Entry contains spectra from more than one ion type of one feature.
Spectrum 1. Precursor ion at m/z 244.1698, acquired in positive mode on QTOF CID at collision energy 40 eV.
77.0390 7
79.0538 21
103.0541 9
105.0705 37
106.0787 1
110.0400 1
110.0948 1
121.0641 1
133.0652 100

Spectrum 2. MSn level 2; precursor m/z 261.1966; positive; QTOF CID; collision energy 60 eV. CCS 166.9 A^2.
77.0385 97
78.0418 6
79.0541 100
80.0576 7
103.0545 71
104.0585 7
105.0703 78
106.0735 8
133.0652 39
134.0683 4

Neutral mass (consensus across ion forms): 260.1891 from 244.1698 as [M+H-NH3]+, 260.1893 from 261.1966 as [M+H]+
FORMULA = C16H24N2O
FRAGMENTS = from the [M+H-NH3]+ precursor, 133.0652 C9H9O+; 105.0705 C8H9+; 103.0541 C8H7+; 79.0538 C6H7+; 77.0390 C6H5+
SMILES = CCc1ccc(C(=O)N2CCCC(C(C)N)C2)cc1
